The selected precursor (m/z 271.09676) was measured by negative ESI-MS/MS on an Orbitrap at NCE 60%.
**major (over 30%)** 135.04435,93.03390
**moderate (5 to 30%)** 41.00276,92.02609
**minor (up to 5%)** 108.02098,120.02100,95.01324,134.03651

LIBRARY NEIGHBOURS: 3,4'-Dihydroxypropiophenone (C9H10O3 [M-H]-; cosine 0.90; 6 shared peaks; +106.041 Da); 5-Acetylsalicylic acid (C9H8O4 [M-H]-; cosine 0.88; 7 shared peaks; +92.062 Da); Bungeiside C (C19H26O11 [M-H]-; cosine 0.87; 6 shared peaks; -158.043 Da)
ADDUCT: [M-H]-
FORMULA: C16H16O4
RDBE: 9
CLASS: Phenylpropanoids and polyketides / Linear 1,3-diarylpropanoids
NP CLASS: Shikimates and Phenylpropanoids / Flavonoids / Chalcones
SMILES: COc1cc(O)ccc1CCC(=O)c1ccc(O)cc1
NAME: Loureirin C
MAIN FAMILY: Asparagaceae
